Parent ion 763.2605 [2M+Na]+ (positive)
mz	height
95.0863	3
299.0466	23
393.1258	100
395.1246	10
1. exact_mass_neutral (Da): 370.1351
2. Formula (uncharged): C20H22N2O3S
3. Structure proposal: CN(C(=O)CN1c2cccc3cccc(c23)S1(=O)=O)C(C1CC1)C1CC1
4. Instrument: Bruker timsTOF Pro 2
5. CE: 60 eV
6. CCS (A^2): 264.0
